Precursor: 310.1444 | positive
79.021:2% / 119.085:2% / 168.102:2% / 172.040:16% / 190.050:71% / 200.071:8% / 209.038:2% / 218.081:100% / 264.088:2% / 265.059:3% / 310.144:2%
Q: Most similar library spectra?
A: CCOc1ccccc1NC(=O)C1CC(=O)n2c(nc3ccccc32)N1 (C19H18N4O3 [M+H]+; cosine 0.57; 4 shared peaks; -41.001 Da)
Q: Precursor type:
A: [M+H]+
Q: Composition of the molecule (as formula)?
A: C19H19NO3
Q: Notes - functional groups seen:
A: imide; benzene ring
Q: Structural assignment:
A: C(C)Oc1ccccc1N1C(=O)C2C3C=CC(C4CC34)C2C1=O
Q: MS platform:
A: Orbitrap ID-X
Q: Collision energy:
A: 30% (normalized)
